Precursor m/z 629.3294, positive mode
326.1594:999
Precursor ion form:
[2M+Na]+
Proposed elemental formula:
C15H21N5O2
Assign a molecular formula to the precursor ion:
C30H42N10NaO4+
Fragmentation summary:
326.1594 C15H21N5NaO2+
Instrument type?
Bruker timsTOF Pro 2
Collision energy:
stepped 20/40/60 eV
CCS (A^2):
247.4
